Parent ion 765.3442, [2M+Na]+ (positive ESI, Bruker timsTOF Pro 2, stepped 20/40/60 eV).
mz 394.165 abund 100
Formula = C19H22FN5O2
Precursor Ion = C38H44F2N10NaO4+
Fragments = 394.165 C19H22FN5NaO2+
